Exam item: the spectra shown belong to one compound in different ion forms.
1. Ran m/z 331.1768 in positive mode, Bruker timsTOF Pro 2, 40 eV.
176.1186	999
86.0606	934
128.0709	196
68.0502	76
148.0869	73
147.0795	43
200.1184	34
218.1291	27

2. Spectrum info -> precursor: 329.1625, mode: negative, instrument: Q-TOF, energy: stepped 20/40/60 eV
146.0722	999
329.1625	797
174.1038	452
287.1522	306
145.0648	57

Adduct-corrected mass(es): 330.1695 from 331.1768 as [M+H]+, 330.1698 from 329.1625 as [M-H]-.
Q: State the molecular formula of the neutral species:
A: C17H22N4O3
Q: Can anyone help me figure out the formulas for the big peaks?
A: from the [M-H]- precursor, 287.1522 C15H19N4O2-, 174.1038 C10H12N3-, 146.0722 C8H8N3-
Q: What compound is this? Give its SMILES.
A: CCn1c(NC(=O)C2CC(O)CN2C(C)=O)nc2cc(C)ccc21
